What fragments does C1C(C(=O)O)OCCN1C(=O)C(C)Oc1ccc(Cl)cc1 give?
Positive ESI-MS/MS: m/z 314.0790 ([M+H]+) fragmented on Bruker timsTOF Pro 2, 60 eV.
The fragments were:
74.0153:5 "C6H2+" | 75.0232:15 "C6H3+" | 84.0446:4 "C4H6NO+" | 84.0812:4 "C5H10N+" | 86.0603:55 "C4H8NO+" |
91.0543:44 "C7H7+" | 102.0459:5 "C8H6+" | 111.0000:100 "C6H4Cl+" | 112.0761:6 "C6H10NO+" | 127.0318:7 "C7H8Cl+" |
139.0068:4 | 158.0812:5 "C7H12NO3+"
